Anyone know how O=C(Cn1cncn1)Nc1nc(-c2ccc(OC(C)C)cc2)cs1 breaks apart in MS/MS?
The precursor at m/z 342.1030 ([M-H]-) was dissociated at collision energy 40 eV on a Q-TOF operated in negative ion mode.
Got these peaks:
strong (>30%): 150.042 190.021 217.008 299.048
medium (5-30%): 108.020 118.030 189.013
weak (<5%): 149.007 233.075
